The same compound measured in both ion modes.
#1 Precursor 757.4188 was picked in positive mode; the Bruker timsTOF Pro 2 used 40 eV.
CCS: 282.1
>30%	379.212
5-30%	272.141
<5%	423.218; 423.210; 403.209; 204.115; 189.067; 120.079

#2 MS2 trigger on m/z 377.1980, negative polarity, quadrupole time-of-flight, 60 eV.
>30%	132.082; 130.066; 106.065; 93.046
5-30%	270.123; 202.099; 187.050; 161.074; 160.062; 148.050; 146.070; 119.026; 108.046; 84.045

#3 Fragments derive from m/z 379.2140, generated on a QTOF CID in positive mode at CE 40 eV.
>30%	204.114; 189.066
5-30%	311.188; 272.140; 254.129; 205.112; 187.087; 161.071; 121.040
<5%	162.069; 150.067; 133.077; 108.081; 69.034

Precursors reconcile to 378.2058 from 757.4188 as [2M+H]+; 378.2053 from 377.1980 as [M-H]-; 378.2067 from 379.2140 as [M+H]+.
- Formula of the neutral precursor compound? C22H26N4O2
- Base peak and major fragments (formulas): from the [2M+H]+ precursor, 379.212 C22H27N4O2+, 272.141 C15H18N3O2+
- Which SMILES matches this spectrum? Cc1cccc(NC2CCN(C(=O)c3ccnc(NC(=O)C4CC4)c3)CC2)c1
